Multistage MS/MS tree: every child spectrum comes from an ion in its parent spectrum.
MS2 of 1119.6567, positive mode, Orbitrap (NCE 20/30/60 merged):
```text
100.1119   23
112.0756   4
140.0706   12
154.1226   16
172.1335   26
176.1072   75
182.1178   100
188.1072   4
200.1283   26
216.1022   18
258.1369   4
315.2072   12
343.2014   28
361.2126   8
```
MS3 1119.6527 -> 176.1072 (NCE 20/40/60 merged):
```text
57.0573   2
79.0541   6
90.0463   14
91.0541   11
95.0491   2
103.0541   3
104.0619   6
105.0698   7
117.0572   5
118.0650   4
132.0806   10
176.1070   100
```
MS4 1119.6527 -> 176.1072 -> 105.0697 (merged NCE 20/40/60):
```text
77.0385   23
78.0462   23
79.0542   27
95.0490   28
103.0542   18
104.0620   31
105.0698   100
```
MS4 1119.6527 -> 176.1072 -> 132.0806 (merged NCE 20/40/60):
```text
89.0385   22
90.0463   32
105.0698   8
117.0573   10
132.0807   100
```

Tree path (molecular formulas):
C60H91N6O14+ -(C49H77N5O13)-> C11H14NO+ -(C2H4O)-> C9H10N+
Which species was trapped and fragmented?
[M+H]+
What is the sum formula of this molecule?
C60H90N6O14
Is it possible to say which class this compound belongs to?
Organic acids and derivatives > Peptidomimetics > Depsipeptides
Predicted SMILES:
CC(C)CC1C(=O)OC(Cc2ccc(N3CCOCC3)cc2)C(=O)N(C)C(CC(C)C)C(=O)OC(C)C(=O)N(C)C(CC(C)C)C(=O)OC(Cc2ccc(N3CCOCC3)cc2)C(=O)N(C)C(CC(C)C)C(=O)OC(C)C(=O)N1C
Chemical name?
Emodepside
